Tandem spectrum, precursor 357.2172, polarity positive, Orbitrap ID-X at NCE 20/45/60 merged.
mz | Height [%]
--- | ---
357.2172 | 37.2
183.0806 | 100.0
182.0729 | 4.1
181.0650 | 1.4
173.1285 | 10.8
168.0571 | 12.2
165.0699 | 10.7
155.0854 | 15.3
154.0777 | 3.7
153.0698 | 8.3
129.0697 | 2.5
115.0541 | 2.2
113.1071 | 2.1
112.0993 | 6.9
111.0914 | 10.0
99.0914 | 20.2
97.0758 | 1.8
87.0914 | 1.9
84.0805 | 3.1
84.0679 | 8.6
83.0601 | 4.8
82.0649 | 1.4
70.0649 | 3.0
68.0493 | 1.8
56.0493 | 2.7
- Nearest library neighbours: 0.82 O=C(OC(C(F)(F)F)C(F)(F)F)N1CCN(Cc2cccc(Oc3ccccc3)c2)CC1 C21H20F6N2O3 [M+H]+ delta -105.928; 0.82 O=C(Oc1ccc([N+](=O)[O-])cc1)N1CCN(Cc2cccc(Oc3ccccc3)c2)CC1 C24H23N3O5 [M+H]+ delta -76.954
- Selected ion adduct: [M+H]+
- Based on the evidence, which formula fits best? C21H28N2O3
- formula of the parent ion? C21H29N2O3+
- Chemical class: Benzene and substituted derivatives / Diphenylethers
- Enter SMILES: OCCOCCN1CCN(Cc2cccc(Oc3ccccc3)c2)CC1
